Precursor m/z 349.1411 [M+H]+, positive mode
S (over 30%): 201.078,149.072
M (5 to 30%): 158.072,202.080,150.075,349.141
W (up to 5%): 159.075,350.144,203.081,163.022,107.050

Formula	C18H16N6O2
Fragments	158.072 C9H8N3+; 149.072 C8H9N2O+
Smiles	COc1cccc(-c2noc(NCc3cccc(-c4nnc[nH]4)c3)n2)c1
Instrument	Bruker timsTOF Pro 2
Collision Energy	20 eV
Ccs	179.8
